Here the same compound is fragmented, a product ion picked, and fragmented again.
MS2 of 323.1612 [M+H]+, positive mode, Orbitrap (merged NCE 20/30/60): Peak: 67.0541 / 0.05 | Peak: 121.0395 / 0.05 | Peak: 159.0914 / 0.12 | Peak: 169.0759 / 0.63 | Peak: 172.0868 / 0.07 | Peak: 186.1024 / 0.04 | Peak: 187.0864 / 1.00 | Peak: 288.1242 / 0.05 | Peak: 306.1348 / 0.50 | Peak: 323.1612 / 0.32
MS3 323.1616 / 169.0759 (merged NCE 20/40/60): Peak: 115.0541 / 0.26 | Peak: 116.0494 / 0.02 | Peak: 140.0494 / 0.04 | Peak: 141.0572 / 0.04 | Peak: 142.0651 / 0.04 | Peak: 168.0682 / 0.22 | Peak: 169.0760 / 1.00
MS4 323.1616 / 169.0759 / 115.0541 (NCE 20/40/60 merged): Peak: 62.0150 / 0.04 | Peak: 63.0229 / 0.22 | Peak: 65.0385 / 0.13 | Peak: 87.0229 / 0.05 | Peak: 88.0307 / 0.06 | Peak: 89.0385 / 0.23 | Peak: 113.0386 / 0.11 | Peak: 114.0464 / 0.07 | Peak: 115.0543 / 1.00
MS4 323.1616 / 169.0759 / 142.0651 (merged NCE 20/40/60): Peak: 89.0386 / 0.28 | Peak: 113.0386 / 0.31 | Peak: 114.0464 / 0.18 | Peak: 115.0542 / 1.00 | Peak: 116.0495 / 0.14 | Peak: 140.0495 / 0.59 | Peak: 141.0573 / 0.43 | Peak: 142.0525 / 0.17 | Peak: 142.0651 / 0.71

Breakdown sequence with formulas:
C17H19N6O+, minus C6H10N4O gives C11H9N2+, minus C2H2N2 gives C9H7+
C17H19N6O+, minus C6H10N4O gives C11H9N2+, minus CHN gives C10H8N+
formula	C17H18N6O
smiles	NC(=O)c1cnccc1N1CCC(c2nnc3ccccn23)CC1
